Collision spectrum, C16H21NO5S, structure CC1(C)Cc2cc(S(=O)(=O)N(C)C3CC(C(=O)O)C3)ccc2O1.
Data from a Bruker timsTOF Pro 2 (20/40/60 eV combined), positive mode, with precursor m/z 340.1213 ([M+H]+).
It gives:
77.039 43 C6H5+
79.055 26 C6H7+
84.081 78 C5H10N+
91.055 278 C7H7+
103.055 42 C8H7+
104.063 40 C8H8+
107.050 51 C7H7O+
112.076 408 C6H10NO+
115.055 28 C9H7+
117.070 85 C9H9+
119.086 140 C9H11+
121.065 35
128.067 36
132.057 60 C9H8O+
147.081 472 C10H11O+
163.076 270
175.087 46
211.043 999 C10H11O3S+
322.112 72 C16H20NO4S+
340.122 91 C16H22NO5S+
Collision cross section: 178.4
